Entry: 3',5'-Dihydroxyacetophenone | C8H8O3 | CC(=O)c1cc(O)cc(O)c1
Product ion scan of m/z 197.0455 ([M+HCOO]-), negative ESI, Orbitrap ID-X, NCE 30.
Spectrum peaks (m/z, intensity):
over 30%: 151.040 | 5 to 30%: 44.998 / 107.050 / 109.029 | up to 5%: 65.039
